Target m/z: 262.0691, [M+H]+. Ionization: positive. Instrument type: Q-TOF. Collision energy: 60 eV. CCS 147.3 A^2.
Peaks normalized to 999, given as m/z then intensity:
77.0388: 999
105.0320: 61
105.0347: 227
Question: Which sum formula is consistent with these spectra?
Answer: C11H10F3NO3
Question: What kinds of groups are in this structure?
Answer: carboxylic acid; amide; benzene ring; trifluoromethyl
Question: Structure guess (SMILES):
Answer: c1ccc(C(=O)NC(CC(=O)O)C(F)(F)F)cc1
